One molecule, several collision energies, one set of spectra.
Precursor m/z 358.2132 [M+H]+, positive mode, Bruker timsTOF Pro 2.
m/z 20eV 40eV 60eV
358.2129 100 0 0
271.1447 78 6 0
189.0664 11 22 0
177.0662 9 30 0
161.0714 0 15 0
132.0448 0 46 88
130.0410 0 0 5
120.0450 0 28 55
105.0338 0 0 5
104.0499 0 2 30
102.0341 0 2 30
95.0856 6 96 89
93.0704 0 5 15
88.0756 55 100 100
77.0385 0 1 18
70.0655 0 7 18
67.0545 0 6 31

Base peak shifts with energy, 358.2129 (C20H28N3O3+) first, then 88.0756 (C4H10NO+) at the top of the ramp.
{"fragments": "271.1447 C16H19N2O2+, 189.0664 C10H9N2O2+, 177.0662 C9H9N2O2+, 161.0714 C9H9N2O+, 132.0448 C8H6NO+, 120.0450 C7H6NO+, 104.0499 C7H6N+, 102.0341 C7H4N+", "formula": "C20H27N3O3", "smiles": "N#Cc1ccccc1OCC(=O)NCC1(N2CCOCC2)CCCCC1"}
